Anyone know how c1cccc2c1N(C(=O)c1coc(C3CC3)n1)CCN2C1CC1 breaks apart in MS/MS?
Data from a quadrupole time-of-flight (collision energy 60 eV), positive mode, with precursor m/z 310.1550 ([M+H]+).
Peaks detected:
173.1079 100 C11H13N2+
145.0766 26 C9H9N2+
131.0608 26 C8H7N2+
158.0843 17 C10H10N2+
130.0656 17 C9H8N+
144.0811 16 C10H10N+
118.0653 10 C8H8N+
136.0393 10 C7H6NO2+
Ion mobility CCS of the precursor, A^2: 173.4
